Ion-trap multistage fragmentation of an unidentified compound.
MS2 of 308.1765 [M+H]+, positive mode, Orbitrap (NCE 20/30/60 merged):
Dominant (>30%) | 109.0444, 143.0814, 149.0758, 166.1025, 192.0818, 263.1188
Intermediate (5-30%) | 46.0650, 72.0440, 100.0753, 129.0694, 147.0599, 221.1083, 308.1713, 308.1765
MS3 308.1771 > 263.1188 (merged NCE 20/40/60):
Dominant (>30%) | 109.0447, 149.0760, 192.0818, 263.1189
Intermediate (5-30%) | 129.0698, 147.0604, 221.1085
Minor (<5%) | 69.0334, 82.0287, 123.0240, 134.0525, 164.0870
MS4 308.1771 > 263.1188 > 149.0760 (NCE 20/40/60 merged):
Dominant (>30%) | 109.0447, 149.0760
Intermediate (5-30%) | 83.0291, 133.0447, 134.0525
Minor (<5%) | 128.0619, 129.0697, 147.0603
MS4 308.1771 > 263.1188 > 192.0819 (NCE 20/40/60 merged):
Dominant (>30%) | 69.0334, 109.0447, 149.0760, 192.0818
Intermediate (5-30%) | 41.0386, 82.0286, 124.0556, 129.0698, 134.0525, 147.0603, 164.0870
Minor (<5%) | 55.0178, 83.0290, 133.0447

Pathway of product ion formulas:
C16H23FN3O2+ -(C2H7N)-> C14H16FN2O2+ -(C4H6N2O2)-> C10H10F+
C16H23FN3O2+ -(C2H7N)-> C14H16FN2O2+ -(C3H5NO)-> C11H11FNO+
1. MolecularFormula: C16H22FN3O2
2. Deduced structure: CN(C)C(=O)CCNC(=O)N1CCCC1c1cccc(F)c1
